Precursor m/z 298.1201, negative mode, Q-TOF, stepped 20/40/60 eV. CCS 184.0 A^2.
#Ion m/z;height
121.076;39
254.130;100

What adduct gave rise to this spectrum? [M-H]-. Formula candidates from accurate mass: C16H17N3O3 (+1.3 ppm), C11H18ClN7O (+4.1 ppm), C11H17F4N3O2 (+5.6 ppm), C10H19F2N3O5 (-6.4 ppm); 32 CHNOPSFCl formulas within 10 ppm. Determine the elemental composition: C16H17N3O3. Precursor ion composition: C16H16N3O3-. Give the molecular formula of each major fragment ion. 254.130 C15H16N3O-, 121.076 C7H9N2-. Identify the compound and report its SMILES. O=C(O)Cc1cccc(NC(=O)c2cnn3c2CCCC3)c1.
